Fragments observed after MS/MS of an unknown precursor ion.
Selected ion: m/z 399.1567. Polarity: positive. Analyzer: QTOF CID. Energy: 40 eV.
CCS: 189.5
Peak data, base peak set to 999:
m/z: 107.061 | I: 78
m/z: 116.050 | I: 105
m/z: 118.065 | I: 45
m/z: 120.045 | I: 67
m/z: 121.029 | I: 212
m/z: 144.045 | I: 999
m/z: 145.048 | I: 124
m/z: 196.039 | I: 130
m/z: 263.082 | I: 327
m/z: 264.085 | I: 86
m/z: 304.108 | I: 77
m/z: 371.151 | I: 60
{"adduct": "[M+H]+", "neutral_mass": "398.1491", "precursor_ion": "C22H19N6O2+", "fragments": "120.045 C7H6NO+; 116.050 C8H6N+; 107.061 C6H7N2+", "formula": "C22H18N6O2", "groups": "amide; benzene ring; pyridine", "smiles": "O=C(NCc1ccncc1)c1ccc(NC(=O)c2cccc(-n3ccnn3)c2)cc1"}
